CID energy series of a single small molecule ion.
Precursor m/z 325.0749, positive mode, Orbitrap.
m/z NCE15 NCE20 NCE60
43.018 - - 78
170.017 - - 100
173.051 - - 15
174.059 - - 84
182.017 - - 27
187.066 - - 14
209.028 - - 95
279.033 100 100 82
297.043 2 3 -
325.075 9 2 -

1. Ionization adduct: [M+H]+
2. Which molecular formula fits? C15H14ClFN2O3
3. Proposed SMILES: CCOC(=O)c1nn(-c2ccc(F)cc2Cl)c(C)c1C(C)=O
